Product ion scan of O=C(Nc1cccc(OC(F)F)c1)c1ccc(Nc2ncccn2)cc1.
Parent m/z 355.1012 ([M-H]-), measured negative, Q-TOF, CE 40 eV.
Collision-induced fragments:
m/e | abundance
--- | ---
116.0141 | 27
134.0251 | 49
144.0099 | 15
164.0154 | 59
170.0726 | 52
237.0783 | 19
287.0933 | 100
288.1008 | 25
305.1044 | 18
315.0894 | 15
335.0948 | 44
355.0992 | 50
Collision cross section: 198.6
